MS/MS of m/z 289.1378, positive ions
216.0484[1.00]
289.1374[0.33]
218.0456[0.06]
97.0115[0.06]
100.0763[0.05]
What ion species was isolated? [M+H]+. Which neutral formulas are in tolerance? C14H25O2PS (-2.7 ppm), C10H19F3N2O4 (+2.9 ppm), C16H20N2OS (+3.1 ppm), C8H16F4N6O (-5.7 ppm); 29 CHNOPSFCl formulas within 10 ppm. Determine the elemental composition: C16H20N2OS. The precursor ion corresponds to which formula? C16H21N2OS+. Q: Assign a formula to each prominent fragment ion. 216.0484 C12H10NOS+; 100.0763 C5H10NO+; 97.0115 C5H5S+. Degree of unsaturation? 8. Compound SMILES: CCN(CC)C(=O)c1ccc(NCc2cccs2)cc1. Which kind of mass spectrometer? Bruker timsTOF Pro 2. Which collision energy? 20 eV. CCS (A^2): 172.8.
